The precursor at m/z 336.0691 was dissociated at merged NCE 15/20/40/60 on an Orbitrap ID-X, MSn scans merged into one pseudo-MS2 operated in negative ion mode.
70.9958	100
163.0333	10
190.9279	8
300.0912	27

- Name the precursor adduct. [M+Cl]-
- Neutral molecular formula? C14H15N5OS
- Precursor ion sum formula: C14H15ClN5OS-
- Structural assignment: s1c(-n2cccc2)nc(C)c1C(=O)NCCn1cccn1
- Identify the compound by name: 4-methyl-N-[2-(1H-pyrazol-1-yl)ethyl]-2-(1H-pyrrol-1-yl)-1,3-thiazole-5-carboxamide
